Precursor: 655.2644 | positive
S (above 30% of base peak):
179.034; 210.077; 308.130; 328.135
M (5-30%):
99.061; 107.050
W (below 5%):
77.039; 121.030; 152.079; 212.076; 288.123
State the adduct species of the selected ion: [2M+H]+
Neutral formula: C16H19F2NO4
Looking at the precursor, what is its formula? C32H39F4N2O8+
Determine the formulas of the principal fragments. 107.050 C7H7O+, 99.061 C6H8F+
Structure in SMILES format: CN(C(=O)c1ccc(OCC(=O)O)cc1)C1CCC(F)(F)CC1
Instrument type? Bruker timsTOF Pro 2
Energy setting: 60 eV
Collision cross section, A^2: 249.9
